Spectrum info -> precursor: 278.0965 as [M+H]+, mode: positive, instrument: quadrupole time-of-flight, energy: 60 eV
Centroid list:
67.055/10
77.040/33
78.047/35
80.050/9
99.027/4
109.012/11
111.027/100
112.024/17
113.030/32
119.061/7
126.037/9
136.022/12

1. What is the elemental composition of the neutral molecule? C13H15N3O2S
2. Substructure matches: lactam, thiophene
3. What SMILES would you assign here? Cc1ccc(Cc2noc(C3CCC(=O)NC3)n2)s1
